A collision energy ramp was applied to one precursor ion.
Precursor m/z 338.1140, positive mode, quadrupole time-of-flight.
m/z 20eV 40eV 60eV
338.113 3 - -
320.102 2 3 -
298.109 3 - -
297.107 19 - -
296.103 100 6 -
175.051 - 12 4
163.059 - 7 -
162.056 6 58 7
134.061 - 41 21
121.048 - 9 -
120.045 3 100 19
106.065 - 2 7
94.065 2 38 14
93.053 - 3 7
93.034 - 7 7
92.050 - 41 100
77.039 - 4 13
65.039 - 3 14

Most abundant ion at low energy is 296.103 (C16H14N3O3+); at high energy it is 92.050 (C6H6N+).
1. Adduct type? [M+H]+
2. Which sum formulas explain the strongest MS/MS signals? 296.103 C16H14N3O3+; 175.051 C9H7N2O2+; 162.056 C9H8NO2+; 134.061 C8H8NO+; 120.045 C7H6NO+; 94.065 C6H8N+; 92.050 C6H6N+; 77.039 C6H5+
3. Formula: C18H15N3O4
4. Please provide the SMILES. CC(=O)Nc1cccc(C(=O)Nc2ccc3c(c2)C(=O)N(C)C3=O)c1
